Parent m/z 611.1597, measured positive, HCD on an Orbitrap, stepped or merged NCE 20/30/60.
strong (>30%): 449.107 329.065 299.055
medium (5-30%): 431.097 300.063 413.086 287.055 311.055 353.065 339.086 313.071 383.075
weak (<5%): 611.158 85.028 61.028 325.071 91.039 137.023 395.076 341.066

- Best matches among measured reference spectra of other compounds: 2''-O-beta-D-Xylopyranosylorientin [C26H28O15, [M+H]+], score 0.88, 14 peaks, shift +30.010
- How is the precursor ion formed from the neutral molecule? [M+H]+
- So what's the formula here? C27H30O16
- Looking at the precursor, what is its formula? C27H31O16+
- Label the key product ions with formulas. 449.107 C21H21O11+, 431.097 C21H19O10+, 329.065 C17H13O7+, 300.063 C16H12O6+, 299.055 C16H11O6+
- Neutral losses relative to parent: C6H10O5 (an anhydrohexose) to 449.107; C6H12O6 (a hexose) to 431.097
- Which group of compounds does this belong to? Phenylpropanoids and polyketides / Flavonoids
- Identify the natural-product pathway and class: Shikimates and Phenylpropanoids > Flavonoids > Flavones
- Predicted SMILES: O=c1cc(-c2ccc(O)c(O)c2)oc2c(C3OC(CO)C(O)C(O)C3OC3OC(CO)C(O)C(O)C3O)c(O)cc(O)c12
- Molecule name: 2''-O-beta-L-galactopyranosylorientin
- Taxonomic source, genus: Trollius
